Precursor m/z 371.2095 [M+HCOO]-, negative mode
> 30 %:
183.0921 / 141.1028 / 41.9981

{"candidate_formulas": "C16H27FN4O2 (-1.6 ppm), C19H26N4O (+1.9 ppm), C9H24F2N10O (+3.2 ppm), C19H34S2 (+3.4 ppm); 10 CHNOPSFCl formulas within 5 ppm", "formula": "C19H26N4O", "fragments": "183.0921 C12H11N2-; 141.1028 C7H13N2O-; 41.9981 CNO-", "instrument": "Orbitrap ID-X", "collision_energy": "60% (normalized)"}
